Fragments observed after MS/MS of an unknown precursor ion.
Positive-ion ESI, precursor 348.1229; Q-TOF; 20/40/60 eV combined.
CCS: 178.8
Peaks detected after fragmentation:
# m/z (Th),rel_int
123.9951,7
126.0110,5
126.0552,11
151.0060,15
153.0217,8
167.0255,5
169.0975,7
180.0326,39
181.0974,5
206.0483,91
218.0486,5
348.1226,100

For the [M+H]+ case the neutral comes to 348.1229 - 1.0073 = 347.1156 Da.
Mass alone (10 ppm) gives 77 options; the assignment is C16H18ClN5O2, error +2.1 ppm, RDBE 10.
Peak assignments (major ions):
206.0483 C10H9ClN3+, loss of C6H10N2O2
180.0326 C8H7ClN3+, loss of C8H12N2O2
153.0217 C7H6ClN2+, loss of C9H13N3O2
151.0060 C7H4ClN2+, loss of C9H15N3O2
126.0552 C6H8NO2+, loss of C10H11ClN4
Give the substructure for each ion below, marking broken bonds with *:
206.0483 *C1CN(c2ncc(Cl)c(C)c2C#N)C1
153.0217 *c1ncc(Cl)c(C)c1C#N
151.0060 *c1ncc(Cl)c(C)c1C#N
126.0552 *CC(CC(*)=O)C(=O)NC
We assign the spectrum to 1-[1-(5-chloro-3-cyano-4-methylpyridin-2-yl)azetidin-3-yl]-N-methyl-5-oxopyrrolidine-3-carboxamide, formula C16H18ClN5O2, SMILES c1(C#N)c(N2CC(N3CC(C(=O)NC)CC3=O)C2)ncc(Cl)c1C.
